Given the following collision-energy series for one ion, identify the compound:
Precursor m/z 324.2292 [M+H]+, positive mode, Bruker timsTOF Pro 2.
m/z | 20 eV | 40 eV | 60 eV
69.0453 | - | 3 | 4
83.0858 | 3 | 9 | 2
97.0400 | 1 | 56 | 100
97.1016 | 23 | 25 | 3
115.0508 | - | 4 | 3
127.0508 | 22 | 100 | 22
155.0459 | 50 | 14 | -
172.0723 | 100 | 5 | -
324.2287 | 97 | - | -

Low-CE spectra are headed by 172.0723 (C6H10N3O3+); high-CE spectra are headed by 97.0400 (C4H5N2O+).
Question: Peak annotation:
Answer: 172.0723 C6H10N3O3+, 155.0459 C6H7N2O3+, 127.0508 C5H7N2O2+, 97.1016 C7H13+, 97.0400 C4H5N2O+
Question: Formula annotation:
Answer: C17H29N3O3
Question: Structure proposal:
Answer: Cc1noc(COCC(=O)NC2CCCC(C(C)(C)C)CC2)n1
Question: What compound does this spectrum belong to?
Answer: N-(4-tert-butylcycloheptyl)-2-[(3-methyl-1,2,4-oxadiazol-5-yl)methoxy]acetamide
